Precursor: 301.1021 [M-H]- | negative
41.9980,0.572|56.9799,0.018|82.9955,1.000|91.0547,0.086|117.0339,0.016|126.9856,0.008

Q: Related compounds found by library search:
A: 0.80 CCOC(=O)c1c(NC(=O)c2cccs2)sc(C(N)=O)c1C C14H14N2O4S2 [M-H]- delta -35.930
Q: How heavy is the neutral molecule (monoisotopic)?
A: 302.1089
Q: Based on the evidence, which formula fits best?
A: C16H18N2O2S
Q: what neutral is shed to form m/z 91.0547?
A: C9H10N2O2S
Q: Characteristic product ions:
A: 41.9980 = cyanate
Q: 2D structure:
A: O=C(Cc1ccccc1)NCCCNC(=O)c1cccs1
Q: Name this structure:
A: N-{3-[(phenylacetyl)amino]propyl}thiophene-2-carboxamide
Q: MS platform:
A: Orbitrap ID-X
Q: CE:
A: 60% (normalized)
